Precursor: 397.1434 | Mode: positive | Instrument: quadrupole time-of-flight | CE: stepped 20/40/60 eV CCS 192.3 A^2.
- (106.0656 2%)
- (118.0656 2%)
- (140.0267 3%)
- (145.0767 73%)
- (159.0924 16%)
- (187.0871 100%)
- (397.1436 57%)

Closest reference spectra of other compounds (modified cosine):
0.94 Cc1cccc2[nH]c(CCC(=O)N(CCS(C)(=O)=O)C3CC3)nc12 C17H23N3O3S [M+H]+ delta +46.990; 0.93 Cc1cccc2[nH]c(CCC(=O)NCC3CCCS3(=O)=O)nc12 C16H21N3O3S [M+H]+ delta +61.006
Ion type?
[M+H]+
Provide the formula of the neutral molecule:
C21H21ClN4O2
Which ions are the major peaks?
187.0871 C11H11N2O+; 159.0924 C10H11N2+; 145.0767 C9H9N2+
Functional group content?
amide; lactam; benzene ring; imidazole; aryl chloride
Suggested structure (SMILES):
c12nc(CCC(=O)NC3CCN(c4cccc(Cl)c4)C3=O)[nH]c1cccc2C
